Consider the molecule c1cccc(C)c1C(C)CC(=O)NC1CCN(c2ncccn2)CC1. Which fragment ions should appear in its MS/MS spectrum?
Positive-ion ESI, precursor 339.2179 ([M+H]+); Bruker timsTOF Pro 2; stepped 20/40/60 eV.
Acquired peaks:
m/e,Intensity
339.218,1.00
162.103,0.70
119.087,0.59
108.057,0.39
134.072,0.24
179.130,0.22
91.055,0.09
117.071,0.08
79.030,0.03
105.071,0.03
103.056,0.02
